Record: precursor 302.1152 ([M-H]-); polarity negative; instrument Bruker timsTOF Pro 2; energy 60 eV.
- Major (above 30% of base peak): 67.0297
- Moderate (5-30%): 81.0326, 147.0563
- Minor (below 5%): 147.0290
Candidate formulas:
C7H19ClFN7O3 (+0.9 ppm), C15H17N3O4 (+1.9 ppm), C16H13N7 (-2.5 ppm), C18H16F3N (-3.3 ppm), C11H21F3NO3P (+4.5 ppm); 37 CHNOPSFCl formulas within 10 ppm
Elemental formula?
C15H17N3O4
Assign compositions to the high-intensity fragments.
147.0563 C8H7N2O-; 67.0297 C3H3N2-
Library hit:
1-[1-(3-methylfuran-2-carbonyl)piperidin-3-yl]-1H-pyrazole-4-carboxylic acid
What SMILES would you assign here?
Cc1ccoc1C(=O)N1CCCC(n2cc(C(=O)O)cn2)C1
